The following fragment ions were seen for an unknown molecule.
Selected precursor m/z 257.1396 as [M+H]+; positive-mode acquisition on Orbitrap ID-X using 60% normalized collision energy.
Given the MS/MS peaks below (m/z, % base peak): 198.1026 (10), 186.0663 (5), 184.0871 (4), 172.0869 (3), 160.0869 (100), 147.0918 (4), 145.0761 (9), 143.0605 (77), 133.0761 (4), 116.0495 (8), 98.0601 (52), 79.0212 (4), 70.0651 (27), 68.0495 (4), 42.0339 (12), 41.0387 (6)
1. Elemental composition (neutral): C14H16N4O
2. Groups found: lactam, aniline nitrogen, benzene ring, pyrimidine
3. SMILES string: c1(NC2CC(=O)N(C)C2)ncnc2ccc(C)cc12
